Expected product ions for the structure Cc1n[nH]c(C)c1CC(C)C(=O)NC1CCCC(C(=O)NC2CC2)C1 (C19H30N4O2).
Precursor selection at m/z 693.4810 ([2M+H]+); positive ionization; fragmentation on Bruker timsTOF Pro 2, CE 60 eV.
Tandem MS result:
Mass	rel_int	Ion
109.076	0.57	C6H9N2+
126.091	0.14	C7H12NO+
165.104	1.00	C9H13N2O+
165.137	0.08	C10H17N2+
183.150	0.19	C10H19N2O+
290.186	0.27	C16H24N3O2+
